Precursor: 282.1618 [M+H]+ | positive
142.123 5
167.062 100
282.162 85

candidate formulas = C7H20FN9S (-0.4 ppm), C14H20FN3O2 (+2.0 ppm), C11H21F2N3O3 (-2.0 ppm), C13H25ClFNO2 (-4.5 ppm); 13 CHNOPSFCl formulas within 10 ppm
formula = C14H20FN3O2
precursor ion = C14H21FN3O2+
smiles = n1cccc(F)c1C(=O)NCCN1CCOC(CC)C1
instrument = Bruker timsTOF Pro 2
collision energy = 20 eV
ccs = 163.2
